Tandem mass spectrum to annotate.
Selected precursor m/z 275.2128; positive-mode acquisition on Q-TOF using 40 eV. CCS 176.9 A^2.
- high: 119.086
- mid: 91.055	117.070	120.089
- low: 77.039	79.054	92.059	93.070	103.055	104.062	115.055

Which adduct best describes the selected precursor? [M+H]+
Identify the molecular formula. C17H26N2O
What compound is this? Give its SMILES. Cc1cccc(CNCC2CCC(C(N)=O)CC2)c1C
Name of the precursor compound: (1r,4r)-4-({[(2,3-dimethylphenyl)methyl]amino}methyl)cyclohexane-1-carboxamide
